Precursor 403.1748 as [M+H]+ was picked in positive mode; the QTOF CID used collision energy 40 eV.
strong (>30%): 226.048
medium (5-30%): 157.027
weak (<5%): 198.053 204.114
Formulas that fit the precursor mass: C17H23N8O2P (-1.6 ppm), C21H21F3N4O (+1.9 ppm), C20H32Cl2N2S (+3.0 ppm), C13H22F4N6O4 (+9.1 ppm); 126 CHNOPSFCl formulas within 10 ppm
Which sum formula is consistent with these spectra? C21H21F3N4O
Main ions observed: 226.048 C11H7F3NO+; 204.114 C11H14N3O+; 198.053 C10H7F3N+
Enter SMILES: Cc1ccnc(N2CCN(C(=O)c3cc4cc(C(F)(F)F)ccc4n3C)CC2)c1
Structure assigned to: 1-methyl-2-[4-(4-methylpyridin-2-yl)piperazine-1-carbonyl]-5-(trifluoromethyl)-1H-indole
